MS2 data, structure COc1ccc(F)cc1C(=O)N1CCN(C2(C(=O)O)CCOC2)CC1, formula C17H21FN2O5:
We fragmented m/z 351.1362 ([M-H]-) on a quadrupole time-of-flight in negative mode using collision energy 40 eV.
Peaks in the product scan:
82.0665 84
95.0308 999
123.0253 71
125.0413 202
151.0203 72
176.0524 107
194.0625 56
277.1362 45
